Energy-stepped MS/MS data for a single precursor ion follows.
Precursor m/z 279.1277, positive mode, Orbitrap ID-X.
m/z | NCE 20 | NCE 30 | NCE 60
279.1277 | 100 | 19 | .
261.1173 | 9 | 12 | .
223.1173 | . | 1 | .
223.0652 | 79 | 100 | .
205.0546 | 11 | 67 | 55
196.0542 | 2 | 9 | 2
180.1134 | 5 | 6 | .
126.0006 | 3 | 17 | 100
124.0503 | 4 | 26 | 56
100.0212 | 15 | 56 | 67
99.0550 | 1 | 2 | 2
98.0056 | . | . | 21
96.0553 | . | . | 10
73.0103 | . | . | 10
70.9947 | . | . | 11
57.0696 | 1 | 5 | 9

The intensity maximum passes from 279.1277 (C13H19N4OS+) at low energy to 126.0006 (C5H4NOS+) at high energy.
Adduct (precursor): [M+H]+. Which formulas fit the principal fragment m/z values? 261.1173 C13H17N4S+; 223.0652 C9H11N4OS+; 205.0546 C9H9N4S+; 126.0006 C5H4NOS+; 124.0503 C5H6N3O+; 100.0212 C4H6NS+; 98.0056 C4H4NS+; 96.0553 C4H6N3+. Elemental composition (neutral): C13H18N4OS. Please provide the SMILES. CCC(C)n1nc(NC(=O)c2scnc2C)cc1C.
